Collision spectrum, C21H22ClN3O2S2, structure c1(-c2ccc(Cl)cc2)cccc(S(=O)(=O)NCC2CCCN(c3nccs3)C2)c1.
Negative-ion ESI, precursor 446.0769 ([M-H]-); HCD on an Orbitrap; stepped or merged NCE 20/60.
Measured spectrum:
masses = [63.9619, 64.9697, 65.0139, 97.9938, 99.0016, 167.0640, 187.0311, 202.0420, 203.0260, 250.9930, 266.0038, 446.0767];
heights = [130, 460, 28, 725, 120, 258, 49, 124, 47, 161, 153, 999];
